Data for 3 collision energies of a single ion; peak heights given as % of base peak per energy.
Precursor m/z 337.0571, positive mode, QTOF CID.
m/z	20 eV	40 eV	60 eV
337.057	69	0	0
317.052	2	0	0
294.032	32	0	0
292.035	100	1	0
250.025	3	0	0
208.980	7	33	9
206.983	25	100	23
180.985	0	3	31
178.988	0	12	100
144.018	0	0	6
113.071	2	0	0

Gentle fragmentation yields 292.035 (C12H10ClF3NO2+) as the main ion, while stronger fragmentation makes 178.988 (C7H3ClF3+) the main ion.
Q: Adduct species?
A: [M+H]+
Q: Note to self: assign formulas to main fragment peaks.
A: 292.035 C12H10ClF3NO2+; 206.983 C8H3ClF3O+; 178.988 C7H3ClF3+
Q: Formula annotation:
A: C13H12ClF3N2O3
Q: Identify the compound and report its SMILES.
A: Clc1cc(C(=O)N2CCOC(C(N)=O)C2)cc(C(F)(F)F)c1
